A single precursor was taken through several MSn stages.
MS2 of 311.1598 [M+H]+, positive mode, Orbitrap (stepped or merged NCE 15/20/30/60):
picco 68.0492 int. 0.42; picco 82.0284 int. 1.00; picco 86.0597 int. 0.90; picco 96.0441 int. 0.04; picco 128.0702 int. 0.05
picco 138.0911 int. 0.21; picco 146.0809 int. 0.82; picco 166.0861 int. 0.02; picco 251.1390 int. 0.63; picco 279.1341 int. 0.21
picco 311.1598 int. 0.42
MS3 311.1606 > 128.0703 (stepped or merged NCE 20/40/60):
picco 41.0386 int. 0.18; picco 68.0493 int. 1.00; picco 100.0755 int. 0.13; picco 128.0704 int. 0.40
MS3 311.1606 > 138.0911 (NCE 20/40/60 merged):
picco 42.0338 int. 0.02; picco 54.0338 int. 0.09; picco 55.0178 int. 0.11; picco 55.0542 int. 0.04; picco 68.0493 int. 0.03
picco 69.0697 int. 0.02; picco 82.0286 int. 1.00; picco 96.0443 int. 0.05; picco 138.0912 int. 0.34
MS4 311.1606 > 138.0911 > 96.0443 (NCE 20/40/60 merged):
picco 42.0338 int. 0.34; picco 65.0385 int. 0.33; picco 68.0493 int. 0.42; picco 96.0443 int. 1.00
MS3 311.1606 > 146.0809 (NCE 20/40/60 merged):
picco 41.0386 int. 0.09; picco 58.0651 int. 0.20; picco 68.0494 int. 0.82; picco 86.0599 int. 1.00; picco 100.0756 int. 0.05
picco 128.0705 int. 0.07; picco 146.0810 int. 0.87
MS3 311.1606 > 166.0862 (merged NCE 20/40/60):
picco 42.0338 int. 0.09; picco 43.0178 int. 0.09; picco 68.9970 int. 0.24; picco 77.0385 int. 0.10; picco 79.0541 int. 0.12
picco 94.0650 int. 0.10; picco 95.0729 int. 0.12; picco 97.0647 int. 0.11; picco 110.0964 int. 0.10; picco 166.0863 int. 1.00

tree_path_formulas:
C15H23N2O5+ -(C9H13NO3)-> C6H10NO2+
C15H23N2O5+ -(C7H11NO4)-> C8H12NO+ -(C3H6)-> C5H6NO+
C15H23N2O5+ -(C9H11NO2)-> C6H12NO3+
C15H23N2O5+ -(C6H11NO3)-> C9H12NO2+
Provide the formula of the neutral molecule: C15H22N2O5. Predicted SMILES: COC(=O)C1CC(O)CN1C(=O)C(c1cc(C)no1)C(C)C.
